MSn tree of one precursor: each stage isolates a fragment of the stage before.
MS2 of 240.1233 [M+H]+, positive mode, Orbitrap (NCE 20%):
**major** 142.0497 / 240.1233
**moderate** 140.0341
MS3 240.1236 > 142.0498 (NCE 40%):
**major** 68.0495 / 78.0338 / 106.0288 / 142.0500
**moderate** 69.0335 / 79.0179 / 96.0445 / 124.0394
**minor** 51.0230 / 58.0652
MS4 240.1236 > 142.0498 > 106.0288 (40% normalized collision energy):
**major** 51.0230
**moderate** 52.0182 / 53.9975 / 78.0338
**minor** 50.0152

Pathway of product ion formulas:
C12H18NO4+ -(C6H10O)-> C6H8NO3+ -(H4O2)-> C6H4NO+
1. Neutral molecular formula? C12H17NO4
2. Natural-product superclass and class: Alkaloids / Nicotinic acid alkaloids
3. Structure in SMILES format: Cc1cc2c(c(=O)[nH]1)OC(C(O)CC(C)C)O2
4. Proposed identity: Dihydroisoflavipucine
